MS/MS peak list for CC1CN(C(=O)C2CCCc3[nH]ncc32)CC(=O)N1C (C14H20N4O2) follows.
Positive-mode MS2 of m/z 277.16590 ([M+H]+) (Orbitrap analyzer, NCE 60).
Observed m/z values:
(58.06486, 5)
(72.08040, 7)
(80.04910, 3)
(81.05691, 3)
(94.06471, 18)
(95.07254, 2)
(100.07530, 4)
(104.04905, 2)
(121.07557, 100)
